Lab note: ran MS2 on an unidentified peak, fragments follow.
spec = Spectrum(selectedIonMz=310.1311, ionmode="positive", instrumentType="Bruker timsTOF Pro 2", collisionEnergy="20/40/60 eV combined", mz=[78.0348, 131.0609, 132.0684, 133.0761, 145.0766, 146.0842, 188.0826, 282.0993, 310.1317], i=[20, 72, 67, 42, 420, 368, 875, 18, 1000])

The [M+H]+ assignment implies a neutral mass of 310.1311 - 1.0073 = 309.1238 Da.
Taking C16H15N5O2 from the 31 candidates at 10 ppm (+4.0 ppm error, RDBE 12).
How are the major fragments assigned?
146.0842 C9H10N2+, loss of C7H6N3O2
145.0766 C9H9N2+, loss of C7H7N3O2
133.0761 C8H9N2+, loss of C8H7N3O2
132.0684 C8H8N2+, loss of C8H8N3O2
131.0609 C8H7N2+, loss of C8H9N3O2
Substructures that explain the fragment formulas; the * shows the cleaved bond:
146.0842 *Cc1c(C)nc2ccccn12
145.0766 *Cc1c(C)nc2ccccn12
133.0761 *c1c(C)nc2ccccn12
132.0684 *c1c(C)nc2ccccn12
So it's CCn1cc(C#N)c(=O)n(Cc2c(C)nc3ccccn23)c1=O, which fits C16H15N5O2.
